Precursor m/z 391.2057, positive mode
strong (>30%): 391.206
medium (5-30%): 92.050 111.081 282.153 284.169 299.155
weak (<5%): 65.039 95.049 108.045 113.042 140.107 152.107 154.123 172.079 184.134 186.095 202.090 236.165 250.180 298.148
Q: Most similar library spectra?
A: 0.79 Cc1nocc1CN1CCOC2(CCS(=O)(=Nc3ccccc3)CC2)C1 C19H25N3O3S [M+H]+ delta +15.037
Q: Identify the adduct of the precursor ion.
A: [M+H]+
Q: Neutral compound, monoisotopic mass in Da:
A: 390.1977
Q: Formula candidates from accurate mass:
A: C21H30N2O3S (+1.8 ppm), C11H31N6O7P (-1.9 ppm), C13H26N8O6 (+2.3 ppm), C20H33Cl2FN2 (-5.3 ppm), C16H28ClFN6O2 (+9.7 ppm); 79 CHNOPSFCl formulas within 10 ppm
Q: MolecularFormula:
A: C21H30N2O3S
Q: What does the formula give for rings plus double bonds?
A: 8
Q: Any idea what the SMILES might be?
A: CC12CC(CN3CCOC4(CCS(=O)(=Nc5ccccc5)CC4)C3)(CO1)C2
Q: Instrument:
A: Bruker timsTOF Pro 2
Q: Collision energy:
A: stepped 20/40/60 eV
Q: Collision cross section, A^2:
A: 197.8
